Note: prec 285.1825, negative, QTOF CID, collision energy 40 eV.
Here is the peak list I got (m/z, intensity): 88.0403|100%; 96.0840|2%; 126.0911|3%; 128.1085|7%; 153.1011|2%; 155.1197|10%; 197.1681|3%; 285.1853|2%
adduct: [M-H]-
neutral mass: 286.1893
precursor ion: C14H25N2O4-
fragments: 155.1197 C8H15N2O-, 128.1085 C7H14NO-, 88.0403 C3H6NO2-
formula: C14H26N2O4
rdbe: 3
groups: carboxylic acid, amide, tertiary amine, morpholine
smiles: CC1CN(C(C(=O)NC(C)C(=O)O)C(C)C)CC(C)O1
